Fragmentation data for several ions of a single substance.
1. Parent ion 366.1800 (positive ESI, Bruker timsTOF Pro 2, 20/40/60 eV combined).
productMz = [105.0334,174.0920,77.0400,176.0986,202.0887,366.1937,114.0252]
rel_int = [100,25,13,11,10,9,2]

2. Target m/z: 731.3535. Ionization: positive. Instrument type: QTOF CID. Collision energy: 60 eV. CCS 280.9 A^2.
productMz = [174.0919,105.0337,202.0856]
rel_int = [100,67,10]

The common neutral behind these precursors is 365.1727 from 366.1800 as [M+H]+; 365.1731 from 731.3535 as [2M+H]+.
Top-ranked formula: C21H23N3O3
Peak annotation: from the [2M+H]+ precursor, 202.0856 C12H12NO2+; 174.0919 C11H12NO+; 105.0337 C7H5O+
Deduced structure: CCNC(=O)c1ccc(NC(=O)C2CCCN2C(=O)c2ccccc2)cc1
